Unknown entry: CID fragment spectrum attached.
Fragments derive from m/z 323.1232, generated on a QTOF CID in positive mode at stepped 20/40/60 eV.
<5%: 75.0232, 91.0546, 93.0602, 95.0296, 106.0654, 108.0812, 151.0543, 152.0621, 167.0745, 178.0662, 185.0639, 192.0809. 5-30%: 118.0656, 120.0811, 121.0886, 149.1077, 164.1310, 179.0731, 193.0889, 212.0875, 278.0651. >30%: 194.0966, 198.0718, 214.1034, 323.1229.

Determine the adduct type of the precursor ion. [M+H]+
Identify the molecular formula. C16H19FN2O2S
Inferred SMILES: Cc1ccc(NS(=O)(=O)c2ccccc2F)c(CN(C)C)c1
